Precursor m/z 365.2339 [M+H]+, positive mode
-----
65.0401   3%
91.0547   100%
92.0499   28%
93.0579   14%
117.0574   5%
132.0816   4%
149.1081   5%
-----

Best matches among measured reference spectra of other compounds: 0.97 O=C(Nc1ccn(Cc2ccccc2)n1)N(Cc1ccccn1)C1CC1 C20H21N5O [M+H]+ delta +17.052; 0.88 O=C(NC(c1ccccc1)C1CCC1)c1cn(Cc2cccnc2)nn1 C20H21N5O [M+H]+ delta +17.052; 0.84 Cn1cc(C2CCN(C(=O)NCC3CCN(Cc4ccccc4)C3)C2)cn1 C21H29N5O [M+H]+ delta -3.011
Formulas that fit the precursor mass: C22H28N4O (+0.9 ppm), C18H33FO6 (+1.4 ppm), C14H32N6O3S (+2.6 ppm), C18H36O5S (-4.7 ppm); 29 CHNOPSFCl formulas within 10 ppm
Give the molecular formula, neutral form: C22H28N4O
Top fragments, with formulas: 149.1081 C9H13N2+, 132.0816 C9H10N+, 117.0574 C8H7N+, 93.0579 C6H7N+, 92.0499 C6H6N+, 91.0547 C7H7+
Substructures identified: tertiary amine; urea; benzene ring; pyridine; piperidine
Top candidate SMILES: O=C(NC1CCN(Cc2ccccc2)CC1)N(Cc1ccccn1)C1CC1
Which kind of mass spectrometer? Bruker timsTOF Pro 2
CE: 60 eV
Collision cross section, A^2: 186.4
